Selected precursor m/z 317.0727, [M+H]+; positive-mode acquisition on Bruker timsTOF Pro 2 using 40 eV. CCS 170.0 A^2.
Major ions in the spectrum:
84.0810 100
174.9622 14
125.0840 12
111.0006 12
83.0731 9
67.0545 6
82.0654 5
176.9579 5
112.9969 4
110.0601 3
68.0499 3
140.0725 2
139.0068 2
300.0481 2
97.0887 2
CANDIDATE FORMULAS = C21H13ClO (-0.2 ppm), C13H17ClN2O3S (+1.8 ppm), C11H22ClO4PS (-3.4 ppm), C8H15ClF2N6OS (-9.6 ppm), C9H19Cl2N4O2P (+10.0 ppm); 77 CHNOPSFCl formulas within 10 ppm
FORMULA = C13H17ClN2O3S
DIAGNOSTIC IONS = 84.0810 = tetrahydropyridinium (piperidine type)
GROUPS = amide, sulfone, primary amine, benzene ring, piperidine, aryl chloride
SMILES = NC1CCCN(C(=O)CS(=O)(=O)c2ccc(Cl)cc2)C1
